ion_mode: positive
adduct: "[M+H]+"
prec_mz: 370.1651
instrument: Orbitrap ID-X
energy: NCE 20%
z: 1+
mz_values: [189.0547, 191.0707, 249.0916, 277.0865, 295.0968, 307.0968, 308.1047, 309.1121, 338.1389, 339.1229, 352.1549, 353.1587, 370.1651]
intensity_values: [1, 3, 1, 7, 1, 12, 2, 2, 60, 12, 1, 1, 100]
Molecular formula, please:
C21H23NO5
Give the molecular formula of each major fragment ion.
339.1229 C20H19O5+, 338.1389 C20H20NO4+, 307.0968 C19H15O4+, 277.0865 C18H13O3+
Putative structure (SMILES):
COc1cc2c(cc1O)C1(OC)Cc3ccc4c(c3C1N(C)CC2)OCO4
Which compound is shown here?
Fumaritridine
